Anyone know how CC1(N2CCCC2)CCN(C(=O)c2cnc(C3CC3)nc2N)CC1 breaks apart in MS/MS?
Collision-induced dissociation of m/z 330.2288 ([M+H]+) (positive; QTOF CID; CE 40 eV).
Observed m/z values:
#m/e	Relative intensity
95.025	6
134.072	21
162.067	100
164.082	10
174.068	5
191.093	61
203.094	2
259.156	44
CCS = 188.8
